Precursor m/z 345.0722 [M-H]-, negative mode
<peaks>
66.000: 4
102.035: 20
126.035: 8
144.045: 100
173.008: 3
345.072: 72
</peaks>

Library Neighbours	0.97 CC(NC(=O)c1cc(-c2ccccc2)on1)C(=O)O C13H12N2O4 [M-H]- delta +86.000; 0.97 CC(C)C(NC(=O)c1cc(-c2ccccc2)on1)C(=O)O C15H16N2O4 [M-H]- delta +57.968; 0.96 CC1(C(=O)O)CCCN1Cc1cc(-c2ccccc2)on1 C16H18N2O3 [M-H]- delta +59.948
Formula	C17H15FN2O3S
Fragments	144.045 C9H6NO-; 126.035 C9H4N-
Rdbe	11
Name	5-fluoro-2-methyl-N-[(5-phenyl-1,3-oxazol-2-yl)methyl]benzene-1-sulfonamide
Smiles	Cc1ccc(F)cc1S(=O)(=O)NCc1ncc(-c2ccccc2)o1
Instrument	Bruker timsTOF Pro 2
Collision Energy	stepped 20/40/60 eV
Ccs	174.8
